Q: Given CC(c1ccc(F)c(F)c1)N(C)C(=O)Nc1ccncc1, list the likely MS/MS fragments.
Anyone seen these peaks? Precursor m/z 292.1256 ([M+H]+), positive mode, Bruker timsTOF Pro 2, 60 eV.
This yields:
Product m/z & abundance [%] & annotation \\
75.0238 & 7 &  \\
78.0349 & 7 &  \\
91.0552 & 9 &  \\
95.0614 & 25 &  \\
101.0394 & 49 &  \\
115.0363 & 9 & C6H5F2+ \\
121.0408 & 100 & C6H5N2O+ \\
141.0517 & 23 & C8H7F2+ \\
Collision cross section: 167.8
